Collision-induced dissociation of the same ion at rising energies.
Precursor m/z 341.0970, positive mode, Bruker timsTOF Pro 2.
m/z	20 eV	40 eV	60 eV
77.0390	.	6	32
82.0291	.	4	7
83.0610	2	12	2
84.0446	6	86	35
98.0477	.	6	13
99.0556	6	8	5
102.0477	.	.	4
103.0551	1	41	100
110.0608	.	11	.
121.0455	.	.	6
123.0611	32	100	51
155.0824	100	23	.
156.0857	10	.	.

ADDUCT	[M+H]+
FRAGMENTS	123.0611 C8H8F+, 98.0477 C4H6N2O+, 84.0446 C4H6NO+, 83.0610 C4H7N2+, 77.0390 C6H5+
FORMULA	C15H17FN2O4S
SMILES	Cc1cc(NC(=O)C(C)S(=O)(=O)C(C)c2ccc(F)cc2)on1
